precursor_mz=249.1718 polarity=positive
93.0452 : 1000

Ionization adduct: [M+H]+
Best-fit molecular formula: C13H20N4O
What's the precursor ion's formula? C13H21N4O+
Groups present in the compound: amide, tertiary amine, pyridine, piperidine
Give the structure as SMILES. CN(C)C1CCCN(C(=O)c2cccc(N)n2)C1
Instrument: Bruker timsTOF Pro 2
Which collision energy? 60 eV
Collision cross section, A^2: 155.7
